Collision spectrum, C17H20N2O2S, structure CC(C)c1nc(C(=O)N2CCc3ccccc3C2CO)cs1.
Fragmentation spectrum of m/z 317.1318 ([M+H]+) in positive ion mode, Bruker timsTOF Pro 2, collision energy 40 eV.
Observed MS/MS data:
Mass  Relative  Annotation
83.9905  0.06  C3H2NS+
117.0707  0.06  C9H9+
119.0862  0.07  C9H11+
126.0380  0.08  C6H8NS+
129.0705  0.13  C10H9+
146.0971  0.10  C10H12N+
154.0329  1.00  C7H8NOS+
CCS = 174.3
